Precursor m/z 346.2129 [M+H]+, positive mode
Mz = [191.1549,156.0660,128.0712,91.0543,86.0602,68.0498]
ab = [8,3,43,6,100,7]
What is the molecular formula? C19H27N3O3. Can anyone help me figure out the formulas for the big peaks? 191.1549 C12H19N2+, 156.0660 C7H10NO3+, 128.0712 C6H10NO2+, 91.0543 C7H7+, 86.0602 C4H8NO+, 68.0498 C4H6N+. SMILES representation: CC(=O)N1CC(O)CC1C(=O)N1CCN(Cc2ccccc2)CC1C. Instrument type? Bruker timsTOF Pro 2. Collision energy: 40 eV. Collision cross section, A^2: 181.8.
